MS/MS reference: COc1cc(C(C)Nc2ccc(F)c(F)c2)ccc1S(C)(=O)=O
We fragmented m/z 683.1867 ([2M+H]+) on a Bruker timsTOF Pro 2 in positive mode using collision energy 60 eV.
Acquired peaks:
strong (>30%): 151.076 213.058
medium (5-30%): 119.050 121.065 134.073 135.044 150.067
weak (<5%): 91.054 130.045 149.060
